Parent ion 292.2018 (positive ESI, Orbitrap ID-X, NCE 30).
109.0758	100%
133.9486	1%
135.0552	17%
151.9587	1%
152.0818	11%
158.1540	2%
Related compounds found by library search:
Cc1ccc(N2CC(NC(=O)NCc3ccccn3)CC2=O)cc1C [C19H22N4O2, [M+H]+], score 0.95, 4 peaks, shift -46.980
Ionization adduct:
[M+H]+
Formula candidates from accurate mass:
C16H25N3O2 (-0.5 ppm), C11H26ClN7 (+2.4 ppm), C13H26FN3O3 (-4.5 ppm); 5 CHNOPSFCl formulas within 5 ppm
Formula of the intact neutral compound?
C16H25N3O2
What's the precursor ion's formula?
C16H26N3O2+
Can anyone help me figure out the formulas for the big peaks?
152.0818 C7H10N3O+; 135.0552 C7H7N2O+; 109.0758 C6H9N2+
Any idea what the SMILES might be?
Cc1cnccc1NC(=O)NC(C)(CO)C1CCCCC1
